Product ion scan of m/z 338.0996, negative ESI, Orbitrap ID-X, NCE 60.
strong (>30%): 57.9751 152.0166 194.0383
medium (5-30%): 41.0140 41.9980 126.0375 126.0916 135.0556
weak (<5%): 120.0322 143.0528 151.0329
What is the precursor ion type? [M-H]-. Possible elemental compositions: C15H21N3O2S2 (-1.9 ppm), C10H21F3NO6P (+3.0 ppm), C15H18F5NS (-3.3 ppm), C15H18FN3O3S (+4.7 ppm); 36 CHNOPSFCl formulas within 5 ppm. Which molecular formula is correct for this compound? C15H21N3O2S2. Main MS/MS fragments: 152.0166 C7H6NOS-; 126.0916 C7H12NO-; 57.9751 CNS-. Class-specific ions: 41.9980 = cyanate. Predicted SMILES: Cc1sc(NC(=S)NC(=O)C2CCCCC2)c(C(N)=O)c1C.
